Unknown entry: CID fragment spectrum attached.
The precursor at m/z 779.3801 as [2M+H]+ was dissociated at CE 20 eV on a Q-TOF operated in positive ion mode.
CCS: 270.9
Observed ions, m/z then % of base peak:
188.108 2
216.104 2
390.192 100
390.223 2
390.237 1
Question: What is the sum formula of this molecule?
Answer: C22H23N5O2
Question: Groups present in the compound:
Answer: amide, benzene ring, pyridine, pyrrolidine, pyrazole
Question: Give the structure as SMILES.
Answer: O=C(Nc1cnn(Cc2ccncc2)c1)C1CCCN1C(=O)Cc1ccccc1
